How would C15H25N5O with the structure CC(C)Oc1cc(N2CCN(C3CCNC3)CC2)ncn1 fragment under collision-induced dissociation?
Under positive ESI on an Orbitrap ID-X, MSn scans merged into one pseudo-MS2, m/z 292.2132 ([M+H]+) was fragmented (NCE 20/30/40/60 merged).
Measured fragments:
strong (>30%): 111.0552 138.0661 [C6H8N3O+] 250.1663 [C12H20N5O+] 292.2136 [C15H26N5O+]
medium (5-30%): 42.0339 [C2H4N+] 68.0130 68.0494 [C4H6N+] 70.0287 70.0650 [C4H8N+] 110.0712 [C5H8N3+] 164.0819 [C8H10N3O+] 181.1085 [C8H13N4O+] 222.1352 [C10H16N5O+]
weak (<5%): 44.0495 [C2H6N+] 71.0603 [C3H7N2+] 178.0977 [C9H12N3O+]
